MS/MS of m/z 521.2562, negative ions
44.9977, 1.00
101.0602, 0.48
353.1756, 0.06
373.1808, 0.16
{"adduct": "[M+HCOO]-", "formula": "C27H37FO6", "class": "Steroids and steroid derivatives / Hydroxysteroids", "name": "Betamethasone valerate", "smiles": "CCCCC(=O)OC1(C(=O)CO)C(C)CC2C3CCC4=CC(=O)C=CC4(C)C3(F)C(O)CC21C", "instrument": "Orbitrap ID-X", "collision_energy": "NCE 30"}
